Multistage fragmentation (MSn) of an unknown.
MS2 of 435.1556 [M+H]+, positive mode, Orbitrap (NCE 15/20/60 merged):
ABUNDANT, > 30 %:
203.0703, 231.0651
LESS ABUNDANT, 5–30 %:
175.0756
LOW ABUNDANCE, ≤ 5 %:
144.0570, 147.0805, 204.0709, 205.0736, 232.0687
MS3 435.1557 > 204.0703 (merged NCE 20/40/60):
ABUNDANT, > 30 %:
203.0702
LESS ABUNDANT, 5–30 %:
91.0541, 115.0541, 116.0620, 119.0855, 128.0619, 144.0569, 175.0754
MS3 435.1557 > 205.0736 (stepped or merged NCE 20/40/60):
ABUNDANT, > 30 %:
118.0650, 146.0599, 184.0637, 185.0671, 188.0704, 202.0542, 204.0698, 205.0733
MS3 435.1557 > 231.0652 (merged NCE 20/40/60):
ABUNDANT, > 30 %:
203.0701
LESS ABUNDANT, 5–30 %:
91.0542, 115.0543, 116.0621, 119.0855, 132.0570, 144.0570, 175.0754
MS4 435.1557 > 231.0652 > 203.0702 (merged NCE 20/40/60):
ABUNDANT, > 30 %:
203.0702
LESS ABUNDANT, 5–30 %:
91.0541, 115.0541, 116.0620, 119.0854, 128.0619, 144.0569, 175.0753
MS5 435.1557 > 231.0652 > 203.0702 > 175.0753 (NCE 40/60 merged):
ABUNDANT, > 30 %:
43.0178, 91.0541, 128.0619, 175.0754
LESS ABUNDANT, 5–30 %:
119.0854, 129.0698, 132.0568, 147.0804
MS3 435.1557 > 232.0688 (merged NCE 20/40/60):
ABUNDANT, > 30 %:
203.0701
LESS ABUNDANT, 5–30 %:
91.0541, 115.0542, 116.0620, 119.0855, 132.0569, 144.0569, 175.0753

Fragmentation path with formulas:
C24H23N2O6+ -(C13H12NO3)-> C11H11NO3+
C24H23N2O6+ -(C11H12N2O2)-> C13H11O4+ -(CO)-> C12H11O3+ -(CO)-> C11H11O2+
FORMULA: C24H22N2O6
CLASS: Organic acids and derivatives / Carboxylic acids and derivatives
SMILES: Cc1c(CC(=O)NC(Cc2c[nH]c3ccccc23)C(=O)O)c(=O)oc2cc(C)cc(O)c12
